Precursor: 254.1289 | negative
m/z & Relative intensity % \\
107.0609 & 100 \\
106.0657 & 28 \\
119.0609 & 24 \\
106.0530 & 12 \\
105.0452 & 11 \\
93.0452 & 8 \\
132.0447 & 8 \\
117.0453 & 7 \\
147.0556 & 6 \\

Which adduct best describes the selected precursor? [M-H]-
Which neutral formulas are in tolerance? C10H17F4N3 (+1.2 ppm), C8H14FN9 (+2.2 ppm), C15H17N3O (-3.9 ppm), C7H19ClFN7 (-5.0 ppm); 6 CHNOPSFCl formulas within 5 ppm
Identify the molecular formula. C15H17N3O
Deduced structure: Cc1ccccc1NC(=O)Cn1ccnc1C1CC1
Instrument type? Orbitrap ID-X
Collision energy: NCE 60
